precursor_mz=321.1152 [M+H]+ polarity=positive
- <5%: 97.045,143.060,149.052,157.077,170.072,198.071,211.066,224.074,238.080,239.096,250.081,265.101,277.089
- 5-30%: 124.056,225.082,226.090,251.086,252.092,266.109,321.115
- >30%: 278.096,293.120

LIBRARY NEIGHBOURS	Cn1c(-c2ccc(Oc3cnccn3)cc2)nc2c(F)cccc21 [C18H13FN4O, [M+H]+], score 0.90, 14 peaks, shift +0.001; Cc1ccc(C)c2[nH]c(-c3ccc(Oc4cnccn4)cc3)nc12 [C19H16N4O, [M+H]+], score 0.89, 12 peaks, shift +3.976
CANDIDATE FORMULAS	C11H19F3O7 (-1.1 ppm), C12H21ClN4O2S (+1.7 ppm), C18H13FN4O (+1.8 ppm), C10H23ClFN2O4P (+3.5 ppm), C13H13F5N4 (+5.9 ppm); 60 CHNOPSFCl formulas within 10 ppm
FORMULA	C18H13FN4O
GROUPS	benzene ring; imidazole; aryl fluoride
SMILES	c1cc(F)cc2nc(-c3ccc(Oc4cnccn4)cc3)n(C)c12
INSTRUMENT	Bruker timsTOF Pro 2
COLLISION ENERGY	40 eV
CCS	177.8
